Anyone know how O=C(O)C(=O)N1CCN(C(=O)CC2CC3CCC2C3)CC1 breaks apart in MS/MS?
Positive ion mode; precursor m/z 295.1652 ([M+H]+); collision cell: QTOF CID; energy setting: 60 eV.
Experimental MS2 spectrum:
strong (>30%): 95.0864 [C7H11+] 87.0922 [C4H11N2+]
medium (5-30%): 109.1024 [C8H13+] 93.0705 [C7H9+] 91.0547 [C7H7+] 81.0705 [C6H9+] 77.0390 67.0552 [C5H7+]
CCS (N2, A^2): 174.3
